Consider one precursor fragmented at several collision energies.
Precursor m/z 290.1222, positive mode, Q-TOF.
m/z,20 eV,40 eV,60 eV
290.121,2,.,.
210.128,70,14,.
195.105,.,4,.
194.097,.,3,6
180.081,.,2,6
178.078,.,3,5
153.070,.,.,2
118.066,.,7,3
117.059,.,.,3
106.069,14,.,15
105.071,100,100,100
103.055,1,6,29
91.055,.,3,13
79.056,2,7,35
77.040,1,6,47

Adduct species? [M+H]+
Main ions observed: 210.128 C15H16N+; 105.071 C8H9+; 103.055 C8H7+; 91.055 C7H7+; 79.056 C6H7+; 77.040 C6H5+
Best-fit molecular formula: C16H19NO2S
Write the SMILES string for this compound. Cc1cccc(CNc2ccccc2CS(C)(=O)=O)c1
